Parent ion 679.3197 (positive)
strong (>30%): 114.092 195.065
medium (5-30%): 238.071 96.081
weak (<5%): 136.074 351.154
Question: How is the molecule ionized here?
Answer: [2M+Na]+
Question: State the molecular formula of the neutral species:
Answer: C16H20N6O2
Question: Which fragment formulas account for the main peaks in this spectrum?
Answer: 238.071 C10H9N5NaO+, 114.092 C6H12NO+, 96.081 C6H10N+
Question: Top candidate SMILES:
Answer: C1(C)(c2nc(-c3cnn4c(C)cc(C)nc34)no2)CC(O)CN1C
Question: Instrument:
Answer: Bruker timsTOF Pro 2
Question: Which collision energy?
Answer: 60 eV
Question: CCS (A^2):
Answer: 253.3
